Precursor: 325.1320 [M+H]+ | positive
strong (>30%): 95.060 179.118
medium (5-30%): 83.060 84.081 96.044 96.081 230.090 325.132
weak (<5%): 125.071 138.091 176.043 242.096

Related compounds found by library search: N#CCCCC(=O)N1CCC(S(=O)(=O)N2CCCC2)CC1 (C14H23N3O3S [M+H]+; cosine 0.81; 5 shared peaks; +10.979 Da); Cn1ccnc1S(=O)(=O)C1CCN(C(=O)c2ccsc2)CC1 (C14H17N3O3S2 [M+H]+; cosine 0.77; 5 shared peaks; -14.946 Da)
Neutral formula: C14H20N4O3S
Notes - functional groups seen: sulfone; tertiary amine; piperidine; imidazole
Proposed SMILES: Cc1cc(CN2CCC(S(=O)(=O)c3nccn3C)CC2)on1
Which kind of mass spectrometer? Orbitrap ID-X
Collision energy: 30% (normalized)
